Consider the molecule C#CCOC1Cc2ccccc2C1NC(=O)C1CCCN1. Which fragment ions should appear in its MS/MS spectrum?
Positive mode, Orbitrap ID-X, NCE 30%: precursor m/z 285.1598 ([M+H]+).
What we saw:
(70.065, 100) | (115.086, 22) | (128.062, 33) | (129.070, 29) | (143.085, 24) | (153.070, 96) | (171.081, 16) | (188.107, 5)
